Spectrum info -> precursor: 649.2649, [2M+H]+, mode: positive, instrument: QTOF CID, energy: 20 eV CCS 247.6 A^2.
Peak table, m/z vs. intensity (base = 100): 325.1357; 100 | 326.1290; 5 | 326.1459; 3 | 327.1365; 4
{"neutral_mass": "324.1274", "formula": "C19H17FN2O2"}
